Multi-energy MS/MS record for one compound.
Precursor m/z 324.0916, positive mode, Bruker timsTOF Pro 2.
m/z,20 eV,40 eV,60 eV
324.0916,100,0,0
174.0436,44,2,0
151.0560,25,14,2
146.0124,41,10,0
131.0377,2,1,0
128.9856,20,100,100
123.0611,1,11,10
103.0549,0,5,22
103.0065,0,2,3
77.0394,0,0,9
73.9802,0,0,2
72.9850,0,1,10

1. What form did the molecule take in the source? [M+H]+
2. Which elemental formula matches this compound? C15H15ClFN3O2
3. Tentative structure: CCn1ncc(Cl)c1C(=O)NC1CCOc2ccc(F)cc21
